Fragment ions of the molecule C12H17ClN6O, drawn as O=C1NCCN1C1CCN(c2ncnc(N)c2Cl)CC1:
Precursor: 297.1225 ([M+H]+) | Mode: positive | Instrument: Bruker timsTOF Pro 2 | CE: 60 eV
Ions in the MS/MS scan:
<pre>
80.050 4 C5H6N+;
100.990 33;
125.071 10 C6H9N2O+;
128.001 6 C4H3ClN3+;
130.018 4 C4H5ClN3+;
145.027 3;
147.067 14 C7H7N4+;
156.032 4 C6H7ClN3+;
157.028 100 C5H6ClN4+;
183.045 9 C7H8ClN4+
</pre>
Ion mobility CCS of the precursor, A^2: 161.2
